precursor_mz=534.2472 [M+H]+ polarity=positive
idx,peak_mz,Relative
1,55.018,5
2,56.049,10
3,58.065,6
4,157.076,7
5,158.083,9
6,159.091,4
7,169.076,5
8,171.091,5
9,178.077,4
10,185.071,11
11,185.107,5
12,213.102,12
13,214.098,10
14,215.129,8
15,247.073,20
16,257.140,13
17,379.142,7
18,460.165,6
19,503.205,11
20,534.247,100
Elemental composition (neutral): C30H30F3N5O
Groups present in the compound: amide; secondary amine; aniline nitrogen; benzene ring; piperazine; pyrazole; trifluoromethyl
Structure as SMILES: CNC(=O)CCc1cc(-c2ccc(-c3ccc(C(F)(F)F)cc3)cc2)nn1-c1ccc(N2CCNCC2)cc1
Best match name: ILK-IN-2
Instrument: Orbitrap ID-X, MSn scans merged into one pseudo-MS2
Energy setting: stepped or merged NCE 15/20/40/45/60
